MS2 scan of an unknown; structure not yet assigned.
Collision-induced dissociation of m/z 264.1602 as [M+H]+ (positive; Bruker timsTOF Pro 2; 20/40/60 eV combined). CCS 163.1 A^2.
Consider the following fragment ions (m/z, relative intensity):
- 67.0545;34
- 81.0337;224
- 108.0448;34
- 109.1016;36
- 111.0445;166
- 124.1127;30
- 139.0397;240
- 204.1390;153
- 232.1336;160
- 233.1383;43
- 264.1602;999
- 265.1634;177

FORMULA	C15H21NO3
SMILES	COCc1ccc(C(=O)N2CC3CCCCC3C2)o1
NAME	2-[5-(methoxymethyl)furan-2-carbonyl]-octahydro-1H-isoindole
